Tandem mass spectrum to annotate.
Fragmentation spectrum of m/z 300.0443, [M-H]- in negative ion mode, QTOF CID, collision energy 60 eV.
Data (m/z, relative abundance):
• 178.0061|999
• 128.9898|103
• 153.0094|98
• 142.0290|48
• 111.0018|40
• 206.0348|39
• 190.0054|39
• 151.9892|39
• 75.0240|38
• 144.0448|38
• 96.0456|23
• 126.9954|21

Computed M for [M-H]-: 300.0443 + 1.0073 = 301.0516
52 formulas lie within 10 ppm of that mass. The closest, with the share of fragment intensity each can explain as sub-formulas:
C12H13FNO5P +0.1 ppm, 100%
C13H13ClFNO4 -0.5 ppm, 100%
C8H12N7O2PS +1.6 ppm, 100%
C14H9ClFN5 -4.9 ppm, 100%
C12H16NO4PS -7.3 ppm, 100%
C14H9ClFN5 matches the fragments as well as C13H13ClFNO4; still, the formula is C13H13ClFNO4 (-0.5 ppm, RDBE 7).
Taking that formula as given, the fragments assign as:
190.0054 C10H5ClNO-, loss of C3H7FO3
178.0061 C9H5ClNO-, loss of C4H7FO3
151.9892 C7H3ClNO-, loss of C6H9FO3
128.9898 C6H3ClF-, loss of C7H9NO4
75.0240 C6H3-, loss of C7H9ClFNO4
Fragment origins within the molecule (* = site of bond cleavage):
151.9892 *NC(=O)c1cc(Cl)ccc1*
128.9898 *c1cc(Cl)ccc1F
Structure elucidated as O=C(NC1(C(=O)O)CCOCC1)c1cc(Cl)ccc1F; its formula is C13H13ClFNO4.
